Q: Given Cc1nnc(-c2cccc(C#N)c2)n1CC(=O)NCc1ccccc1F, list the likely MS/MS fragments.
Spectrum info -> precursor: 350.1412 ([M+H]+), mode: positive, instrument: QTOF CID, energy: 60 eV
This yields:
- > 30 %: 109.0456 [C7H6F+],185.0831
- 5–30 %: 83.0302,129.0456,144.0566
- ≤ 5 %: 89.0398,102.0346,117.0457,197.0830
